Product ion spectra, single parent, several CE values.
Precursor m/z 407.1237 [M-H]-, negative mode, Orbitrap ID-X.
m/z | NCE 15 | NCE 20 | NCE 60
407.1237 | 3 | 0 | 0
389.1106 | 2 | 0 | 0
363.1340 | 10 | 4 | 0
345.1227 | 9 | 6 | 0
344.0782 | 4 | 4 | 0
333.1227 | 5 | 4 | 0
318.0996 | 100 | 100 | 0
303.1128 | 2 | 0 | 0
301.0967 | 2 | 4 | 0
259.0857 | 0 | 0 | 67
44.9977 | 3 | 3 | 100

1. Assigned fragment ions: 44.9977 CHO2-
2. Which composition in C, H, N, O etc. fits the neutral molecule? C22H20N2O6
3. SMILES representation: CCC1(O)C(=O)OCc2c1cc1n(c2=O)C(OCCO)c2cc3ccccc3nc2-1
